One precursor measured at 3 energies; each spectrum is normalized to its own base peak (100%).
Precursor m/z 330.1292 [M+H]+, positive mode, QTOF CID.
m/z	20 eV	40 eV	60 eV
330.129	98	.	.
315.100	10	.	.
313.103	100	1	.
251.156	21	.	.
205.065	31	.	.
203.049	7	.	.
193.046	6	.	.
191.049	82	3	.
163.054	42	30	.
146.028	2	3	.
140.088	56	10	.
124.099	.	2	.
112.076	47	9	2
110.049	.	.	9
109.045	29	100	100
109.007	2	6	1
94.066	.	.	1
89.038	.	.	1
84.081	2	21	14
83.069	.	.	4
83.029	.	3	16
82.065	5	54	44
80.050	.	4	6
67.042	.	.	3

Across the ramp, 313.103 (C14H18FN2O3S+) is the base peak at the low end and 109.045 (C7H6F+) at the high end.
Q: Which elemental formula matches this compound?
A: C14H20FN3O3S
Q: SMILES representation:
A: CN(Cc1cccc(F)c1)C(=O)C1CCN(S(N)(=O)=O)CC1
Q: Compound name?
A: N-[(3-fluorophenyl)methyl]-N-methyl-1-sulfamoylpiperidine-4-carboxamide
